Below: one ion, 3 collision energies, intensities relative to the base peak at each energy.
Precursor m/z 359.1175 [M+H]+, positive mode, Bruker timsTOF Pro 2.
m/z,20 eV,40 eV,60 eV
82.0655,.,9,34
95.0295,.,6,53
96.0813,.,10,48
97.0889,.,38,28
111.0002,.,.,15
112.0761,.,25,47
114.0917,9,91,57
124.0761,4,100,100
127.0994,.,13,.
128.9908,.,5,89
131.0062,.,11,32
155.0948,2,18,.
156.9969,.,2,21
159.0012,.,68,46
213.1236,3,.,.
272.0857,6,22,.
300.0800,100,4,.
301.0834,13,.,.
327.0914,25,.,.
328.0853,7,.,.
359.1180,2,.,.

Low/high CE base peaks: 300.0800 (C14H16ClFNO3+) / 124.0761 (C7H10NO+).
FRAGMENTS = 327.0914 C15H17ClFN2O3+, 300.0800 C14H16ClFNO3+, 272.0857 C13H16ClFNO2+, 159.0012 C7H5ClFO+, 155.0948 C8H13NO2+, 131.0062 C6H5ClF+, 128.9908 C6H3ClF+, 127.0994 C7H13NO+
FORMULA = C16H20ClFN2O4
SMILES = CNC(=O)C1(COC)CCCN1C(=O)COc1ccc(F)cc1Cl
